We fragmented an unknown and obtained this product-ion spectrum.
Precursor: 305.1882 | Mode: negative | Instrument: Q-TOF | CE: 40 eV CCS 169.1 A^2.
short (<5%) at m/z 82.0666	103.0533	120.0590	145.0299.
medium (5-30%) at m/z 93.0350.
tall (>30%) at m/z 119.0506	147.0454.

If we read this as [M-H]-, the neutral should be 305.1882 + 1.0073 = 306.1955 Da.
Even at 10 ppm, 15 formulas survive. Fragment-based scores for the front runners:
C10H26N8OS +1.5 ppm, 53%
C17H26N2O3 +3.7 ppm, 100%
C12H24F2N6O -8.1 ppm, 53%
Since C17H26N2O3 explains more fragment intensity than any rival, it was chosen (+3.7 ppm, RDBE 6).
Product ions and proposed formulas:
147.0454 C9H7O2-, loss of C8H18N2O
119.0506 C8H7O-, loss of C9H18N2O2
93.0350 C6H5O-, loss of C11H20N2O2
82.0666 C5H8N-, loss of C12H17NO3
Assign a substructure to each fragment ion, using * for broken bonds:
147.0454 *C(=O)CCc1ccccc1O
119.0506 *CCc1ccccc1O
93.0350 *c1ccccc1O
Pretty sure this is CC1CN(C(=O)CCc2ccccc2O)CC(C)N1CCO - formula checks out as C17H26N2O3.
No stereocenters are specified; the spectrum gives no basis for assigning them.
